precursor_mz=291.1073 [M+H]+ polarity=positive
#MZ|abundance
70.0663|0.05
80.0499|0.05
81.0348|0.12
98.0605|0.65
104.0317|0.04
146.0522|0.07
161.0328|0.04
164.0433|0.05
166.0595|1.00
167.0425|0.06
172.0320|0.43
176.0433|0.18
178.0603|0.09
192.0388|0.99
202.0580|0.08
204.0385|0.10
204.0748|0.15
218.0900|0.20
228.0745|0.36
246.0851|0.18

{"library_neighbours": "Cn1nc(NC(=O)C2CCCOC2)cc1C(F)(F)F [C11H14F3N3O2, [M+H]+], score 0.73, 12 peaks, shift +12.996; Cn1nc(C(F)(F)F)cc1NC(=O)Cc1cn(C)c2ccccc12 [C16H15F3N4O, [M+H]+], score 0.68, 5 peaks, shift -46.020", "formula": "C11H13F3N4O2", "precursor_ion": "C11H14F3N4O2+", "fragments": "246.0851 C10H11F3N3O+, 228.0745 C10H9F3N3+, 218.0900 C9H11F3N3+, 192.0388 C6H5F3N3O+, 176.0433 C6H5F3N3+, 172.0320 C6H4F2N3O+, 166.0595 C5H7F3N3+, 98.0605 C5H8NO+", "neutral_losses": "CH3NO (formamide (or NH3 + CO)) to 246.0851", "groups": "amide; pyrazole; trifluoromethyl", "smiles": "C1(C(N)=O)CCC1C(=O)Nc1cc(C(F)(F)F)n(C)n1", "instrument": "Bruker timsTOF Pro 2", "collision_energy": "40 eV", "ccs": "159.4"}
